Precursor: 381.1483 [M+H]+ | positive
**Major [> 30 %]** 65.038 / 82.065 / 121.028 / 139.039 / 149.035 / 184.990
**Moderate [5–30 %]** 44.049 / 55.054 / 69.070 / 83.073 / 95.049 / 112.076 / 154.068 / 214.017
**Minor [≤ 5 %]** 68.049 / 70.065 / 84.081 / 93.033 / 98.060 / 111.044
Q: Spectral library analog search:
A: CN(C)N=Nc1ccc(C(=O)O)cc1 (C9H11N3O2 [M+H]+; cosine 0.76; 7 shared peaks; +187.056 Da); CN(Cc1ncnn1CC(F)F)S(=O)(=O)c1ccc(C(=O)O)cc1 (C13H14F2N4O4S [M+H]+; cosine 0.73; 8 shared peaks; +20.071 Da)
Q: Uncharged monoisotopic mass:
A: 380.1406
Q: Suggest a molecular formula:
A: C18H24N2O5S
Q: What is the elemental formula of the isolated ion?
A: C18H25N2O5S+
Q: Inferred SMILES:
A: C=CCC(C)NC(=O)C1CCN(S(=O)(=O)c2ccc(C(=O)O)cc2)CC1
Q: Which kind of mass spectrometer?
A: Orbitrap ID-X
Q: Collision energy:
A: 60% (normalized)
